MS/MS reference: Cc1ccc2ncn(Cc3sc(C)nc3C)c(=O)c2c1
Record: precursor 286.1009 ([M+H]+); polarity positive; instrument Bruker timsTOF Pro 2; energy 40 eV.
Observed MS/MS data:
68.0499 | 8
85.0110 | 25
118.0652 | 3
126.0378 | 100 = C6H8NS+
143.0609 | 11 = C9H7N2+
144.0454 | 3 = C9H6NO+
159.0925 | 2
161.0714 | 21 = C9H9N2O+
177.0484 | 3
200.1183 | 6
211.0863 | 9
286.1006 | 4 = C15H16N3OS+
CCS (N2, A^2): 169.1
